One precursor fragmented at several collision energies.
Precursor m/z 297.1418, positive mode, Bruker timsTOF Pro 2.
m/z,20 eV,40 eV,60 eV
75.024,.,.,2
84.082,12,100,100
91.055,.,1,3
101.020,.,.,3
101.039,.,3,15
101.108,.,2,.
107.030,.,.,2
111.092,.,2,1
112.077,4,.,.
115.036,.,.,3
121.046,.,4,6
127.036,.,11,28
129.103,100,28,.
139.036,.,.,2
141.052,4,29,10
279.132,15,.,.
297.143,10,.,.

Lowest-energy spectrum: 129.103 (C6H13N2O+) on top. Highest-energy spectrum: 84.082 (C5H10N+) on top.
Adduct: [M+H]+
Formula: C15H18F2N2O2
Smiles: O=C(CCc1ccc(F)c(F)c1)NC1CCCCNC1=O
